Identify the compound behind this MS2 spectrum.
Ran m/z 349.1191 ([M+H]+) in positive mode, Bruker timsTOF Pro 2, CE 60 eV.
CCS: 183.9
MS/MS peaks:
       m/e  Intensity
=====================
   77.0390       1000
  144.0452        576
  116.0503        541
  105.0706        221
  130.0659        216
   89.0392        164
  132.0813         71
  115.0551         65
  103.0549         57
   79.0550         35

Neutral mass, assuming [M+H]+: 349.1191 - 1.0073 = 348.1118 Da.
Candidates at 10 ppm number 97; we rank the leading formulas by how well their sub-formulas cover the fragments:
C13H16N8O2S +0.4 ppm, 100%
C17H17FN2O5 -0.9 ppm, 100%
C20H16N2O4 +2.3 ppm, 100%
Rather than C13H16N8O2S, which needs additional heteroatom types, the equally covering C20H16N2O4 is selected (+2.3 ppm, RDBE 14).
Peak-by-peak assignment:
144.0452 C9H6NO+, loss of C11H11NO3
132.0813 C9H10N+, loss of C11H7NO4
130.0659 C9H8N+, loss of C11H9NO4
116.0503 C8H6N+, loss of C12H11NO4
105.0706 C8H9+, loss of C12H8N2O4
89.0392 C7H5+, loss of C13H12N2O4
77.0390 C6H5+, loss of C14H12N2O4; phenyl
Bond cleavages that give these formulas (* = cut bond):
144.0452 *c1cc(-c2ccccc2)no1
132.0813 *C1Cc2ccccc2CN1*
130.0659 *C1Cc2ccccc2CN1*
105.0706 *Cc1ccccc1C*
Conclusion: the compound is O=C(O)C1Cc2ccccc2CN1C(=O)c1cc(-c2ccccc2)no1, formula C20H16N2O4.
